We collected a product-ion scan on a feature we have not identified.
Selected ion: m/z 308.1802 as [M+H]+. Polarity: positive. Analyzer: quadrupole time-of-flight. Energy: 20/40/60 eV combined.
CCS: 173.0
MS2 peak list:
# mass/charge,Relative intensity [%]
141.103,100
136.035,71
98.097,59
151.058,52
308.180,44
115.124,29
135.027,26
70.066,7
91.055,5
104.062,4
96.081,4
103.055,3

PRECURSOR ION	C16H26N3OS+
FORMULA	C16H25N3OS
SMILES	CSc1ccccc1C(C)NC(=O)NC1CCN(C)CC1
